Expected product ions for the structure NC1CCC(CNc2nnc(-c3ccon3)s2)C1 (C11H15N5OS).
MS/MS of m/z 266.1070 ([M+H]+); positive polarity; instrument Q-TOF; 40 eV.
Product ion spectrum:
abundant [above 30% of base peak]:
79.0549, 81.0705, 98.0971, 151.9920, 169.0190, 181.0189
less abundant [5-30%]:
77.0393, 249.0809
low abundance [below 5%]:
75.0016, 94.0164, 95.0240, 110.0358, 122.0351
